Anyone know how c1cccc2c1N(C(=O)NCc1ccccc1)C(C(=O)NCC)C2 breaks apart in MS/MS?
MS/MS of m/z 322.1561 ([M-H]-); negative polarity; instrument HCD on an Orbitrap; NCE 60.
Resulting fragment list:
peakList = [(116.050, 1000, "C8H6N-"), (118.066, 56, "C8H8N-"), (144.045, 194, "C9H6NO-"), (171.093, 42, "C11H11N2-"), (189.103, 103, "C11H13N2O-")]
